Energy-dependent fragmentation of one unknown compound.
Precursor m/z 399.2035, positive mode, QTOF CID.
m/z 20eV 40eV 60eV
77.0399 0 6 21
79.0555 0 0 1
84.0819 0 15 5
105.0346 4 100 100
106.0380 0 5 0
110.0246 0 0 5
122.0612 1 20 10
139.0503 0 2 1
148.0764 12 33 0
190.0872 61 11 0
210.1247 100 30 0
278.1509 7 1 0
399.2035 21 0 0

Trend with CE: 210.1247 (C10H16N3O2+) dominant early, 105.0346 (C7H5O+) dominant late.
{"adduct": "[M+H]+", "fragments": "210.1247 C10H16N3O2+; 190.0872 C11H12NO2+; 148.0764 C9H10NO+; 122.0612 C7H8NO+; 105.0346 C7H5O+; 84.0819 C5H10N+; 77.0399 C6H5+", "formula": "C21H26N4O4", "smiles": "N(C(=O)c1cc(C)on1)C1CCN(C(=O)CC(C)NC(=O)c2ccccc2)CC1"}
